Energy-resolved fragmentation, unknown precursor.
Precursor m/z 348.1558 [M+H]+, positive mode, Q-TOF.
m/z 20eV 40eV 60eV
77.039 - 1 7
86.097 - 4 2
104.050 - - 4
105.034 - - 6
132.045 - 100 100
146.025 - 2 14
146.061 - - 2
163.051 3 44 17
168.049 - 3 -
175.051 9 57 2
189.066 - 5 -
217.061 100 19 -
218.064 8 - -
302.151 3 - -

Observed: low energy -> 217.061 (C11H9N2O3+) base peak; high energy -> 132.045 (C8H6NO+) base peak.
Formula: C17H21N3O5
Smiles: CCCCC(NC(=O)CCn1c(=O)[nH]c(=O)c2ccccc21)C(=O)O
